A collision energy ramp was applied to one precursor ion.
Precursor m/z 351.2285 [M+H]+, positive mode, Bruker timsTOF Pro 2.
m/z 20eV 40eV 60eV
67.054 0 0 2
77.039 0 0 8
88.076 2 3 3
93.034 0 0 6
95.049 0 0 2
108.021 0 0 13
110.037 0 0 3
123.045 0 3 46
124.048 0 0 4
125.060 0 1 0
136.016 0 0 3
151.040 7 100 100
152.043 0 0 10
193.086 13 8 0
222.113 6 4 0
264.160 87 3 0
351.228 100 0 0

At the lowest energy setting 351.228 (C19H31N2O4+) is the base peak; at the highest, 151.040 (C8H7O3+) is.
formula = C19H30N2O4
smiles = C1CN(C(C)(C)CNC(=O)c2ccc(OC(C)C)c(OC)c2)CCO1
